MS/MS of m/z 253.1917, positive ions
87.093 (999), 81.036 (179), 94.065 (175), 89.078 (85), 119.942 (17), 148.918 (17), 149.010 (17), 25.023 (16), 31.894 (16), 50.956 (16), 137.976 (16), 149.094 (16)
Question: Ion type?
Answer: [M+H]+
Question: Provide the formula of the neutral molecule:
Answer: C14H24N2O2
Question: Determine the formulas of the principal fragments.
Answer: 94.065 C6H8N+; 87.093 C4H11N2+
Question: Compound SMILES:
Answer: CC(C)CC(=O)N1CCN(C(=O)C2CCC2)CC1
Question: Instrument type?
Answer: Bruker timsTOF Pro 2
Question: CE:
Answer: 60 eV
Question: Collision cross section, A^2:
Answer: 165.5
